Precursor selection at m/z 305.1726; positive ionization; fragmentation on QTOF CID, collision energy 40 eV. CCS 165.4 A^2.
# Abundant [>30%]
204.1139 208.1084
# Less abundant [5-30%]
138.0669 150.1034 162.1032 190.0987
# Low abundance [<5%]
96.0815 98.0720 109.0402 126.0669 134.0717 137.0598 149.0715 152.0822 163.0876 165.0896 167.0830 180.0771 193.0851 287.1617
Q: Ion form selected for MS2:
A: [M+H]+
Q: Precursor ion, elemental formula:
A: C14H21N6O2+
Q: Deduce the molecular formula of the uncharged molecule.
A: C14H20N6O2
Q: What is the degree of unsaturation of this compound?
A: 8
Q: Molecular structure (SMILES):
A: COc1cc(N2CCCC(O)(Cc3nncn3C)C2)ncn1
Q: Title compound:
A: 1-(6-methoxypyrimidin-4-yl)-3-[(4-methyl-4H-1,2,4-triazol-3-yl)methyl]piperidin-3-ol
